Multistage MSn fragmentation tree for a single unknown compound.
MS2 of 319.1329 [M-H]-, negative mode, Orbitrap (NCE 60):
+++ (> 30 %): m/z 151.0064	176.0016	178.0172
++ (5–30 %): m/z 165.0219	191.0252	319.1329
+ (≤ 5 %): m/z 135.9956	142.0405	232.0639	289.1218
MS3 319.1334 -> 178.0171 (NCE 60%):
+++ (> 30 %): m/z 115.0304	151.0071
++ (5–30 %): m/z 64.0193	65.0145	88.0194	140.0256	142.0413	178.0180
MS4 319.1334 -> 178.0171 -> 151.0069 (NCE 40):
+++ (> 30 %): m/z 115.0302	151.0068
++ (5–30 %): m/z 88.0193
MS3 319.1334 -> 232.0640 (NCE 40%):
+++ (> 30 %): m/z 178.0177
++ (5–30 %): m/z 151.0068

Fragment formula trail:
C16H20ClN4O- -(C8H15NO)-> C8H5ClN3- -(CHN)-> C7H4ClN2-
C16H20ClN4O- -(C4H9NO)-> C12H11ClN3-
formula: C16H21ClN4O
smiles: C(CCN1CCOCC1)CNc1ncnc2cc(Cl)ccc12
